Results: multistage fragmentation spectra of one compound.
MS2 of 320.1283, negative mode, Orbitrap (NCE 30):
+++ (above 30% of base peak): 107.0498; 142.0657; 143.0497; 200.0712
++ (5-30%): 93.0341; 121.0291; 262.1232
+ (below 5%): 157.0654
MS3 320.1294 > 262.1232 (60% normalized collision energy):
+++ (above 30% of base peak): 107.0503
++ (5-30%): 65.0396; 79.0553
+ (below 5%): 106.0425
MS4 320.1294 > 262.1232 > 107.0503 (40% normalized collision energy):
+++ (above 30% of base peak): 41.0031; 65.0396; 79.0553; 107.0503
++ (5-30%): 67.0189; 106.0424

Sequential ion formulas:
C20H18NO3- -(C2H2O2)-> C18H16NO- -(C11H9N)-> C7H7O-
ADDUCT: [M-H]-
FORMULA: C20H19NO3
SMILES: O=C(COc1ccc2ccccc2c1)NCCc1cccc(O)c1
